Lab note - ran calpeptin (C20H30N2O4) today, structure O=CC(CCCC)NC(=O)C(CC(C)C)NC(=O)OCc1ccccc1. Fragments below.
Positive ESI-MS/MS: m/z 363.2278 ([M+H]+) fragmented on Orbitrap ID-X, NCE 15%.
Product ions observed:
data <- data.frame(mz = c(86.0961, 91.0540, 116.1068, 176.1436, 206.1544, 319.2393, 363.2294),
  intensity = c(138, 1000, 27, 232, 125, 152, 47),
  ion = c("C5H12N+", "C7H7+", "C6H14NO+", "C12H18N+", "C13H20NO+", "C19H31N2O2+", "C20H31N2O4+"))
